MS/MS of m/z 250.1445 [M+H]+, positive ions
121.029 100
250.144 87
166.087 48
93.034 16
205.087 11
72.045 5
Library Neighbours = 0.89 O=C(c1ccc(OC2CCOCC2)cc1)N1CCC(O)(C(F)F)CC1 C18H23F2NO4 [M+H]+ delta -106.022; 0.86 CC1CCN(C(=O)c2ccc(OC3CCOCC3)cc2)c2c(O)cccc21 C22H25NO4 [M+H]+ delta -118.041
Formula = C14H19NO3
Fragments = 205.087 C12H13O3+, 166.087 C9H12NO2+, 121.029 C7H5O2+, 93.034 C6H5O+, 72.045 C3H6NO+
Smiles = CN(C)C(=O)c1ccc(OC2CCOCC2)cc1
Instrument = Bruker timsTOF Pro 2
Collision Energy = 20/40/60 eV combined
Ccs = 163.1
